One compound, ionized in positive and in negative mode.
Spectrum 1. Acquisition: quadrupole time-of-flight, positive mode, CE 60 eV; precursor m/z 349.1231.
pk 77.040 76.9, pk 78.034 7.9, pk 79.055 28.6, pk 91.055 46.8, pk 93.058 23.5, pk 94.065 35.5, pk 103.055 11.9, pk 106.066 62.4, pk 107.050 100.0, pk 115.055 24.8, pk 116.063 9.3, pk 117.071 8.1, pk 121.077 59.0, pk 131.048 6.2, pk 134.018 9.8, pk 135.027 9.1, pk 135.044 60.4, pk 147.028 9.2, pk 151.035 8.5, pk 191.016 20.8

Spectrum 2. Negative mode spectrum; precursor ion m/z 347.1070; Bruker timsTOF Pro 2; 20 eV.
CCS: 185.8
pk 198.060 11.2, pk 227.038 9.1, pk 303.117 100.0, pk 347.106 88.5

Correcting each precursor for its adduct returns 348.1158 from 349.1231 as [M+H]+, 348.1143 from 347.1070 as [M-H]-.
formula: C17H20N2O4S
fragments: from the [M-H]- precursor, 303.117 C16H19N2O2S-; 227.038 C10H11O4S-; 198.060 C9H12NO2S-
smiles: Cc1ccnc(CNS(=O)(=O)c2cc(C(=O)O)ccc2C(C)C)c1
